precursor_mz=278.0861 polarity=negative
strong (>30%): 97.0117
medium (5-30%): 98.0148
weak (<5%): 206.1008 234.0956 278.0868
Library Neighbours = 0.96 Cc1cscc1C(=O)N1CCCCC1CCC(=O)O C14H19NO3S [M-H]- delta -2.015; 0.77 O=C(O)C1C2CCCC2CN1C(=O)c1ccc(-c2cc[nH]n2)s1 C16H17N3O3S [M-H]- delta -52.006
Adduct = [M-H]-
Candidate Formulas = C7H17N7OS2 (-0.8 ppm), C14H17NO3S (+1.7 ppm), C9H12F3N5O2 (-3.3 ppm), C11H15F2NO5 (+5.5 ppm), C7H14FN7O2S (+7.2 ppm); 24 CHNOPSFCl formulas within 10 ppm
Formula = C14H17NO3S
Neutral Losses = CO2 (carbon dioxide) to 234.0956
Smiles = Cc1cscc1C(=O)N1CC2CCC1C(C(=O)O)C2
Name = 2-(4-methylthiophene-3-carbonyl)-2-azabicyclo[2.2.2]octane-6-carboxylic acid
Instrument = Bruker timsTOF Pro 2
Collision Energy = 40 eV
Ccs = 165.4
